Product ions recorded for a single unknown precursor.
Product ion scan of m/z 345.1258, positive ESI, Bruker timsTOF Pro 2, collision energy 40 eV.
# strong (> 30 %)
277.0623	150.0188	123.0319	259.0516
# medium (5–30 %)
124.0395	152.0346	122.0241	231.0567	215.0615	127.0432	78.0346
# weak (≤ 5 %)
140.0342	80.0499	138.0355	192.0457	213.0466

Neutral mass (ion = [M+H]+): 345.1258 - 1.0073 = 344.1185 Da.
Of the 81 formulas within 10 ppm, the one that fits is C18H17FN2O4 (+3.7 ppm, RDBE 11).
Main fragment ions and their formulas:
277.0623 C13H10FN2O4+, loss of C5H8
259.0516 C13H8FN2O3+, loss of C5H10O
231.0567 C12H8FN2O2+, loss of C6H10O2
215.0615 C12H8FN2O+, loss of C6H10O3
152.0346 C7H6NO3+, loss of C11H12FNO
150.0188 C7H4NO3+, loss of C11H14FNO
124.0395 C6H6NO2+, loss of C12H12FNO2
123.0319 C6H5NO2+, loss of C12H13FNO2
122.0241 C6H4NO2+, loss of C12H14FNO2
Best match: O=C(O)c1cncc(C(=O)Nc2ccc(F)cc2OC2CCCC2)c1 [C18H17FN2O4]
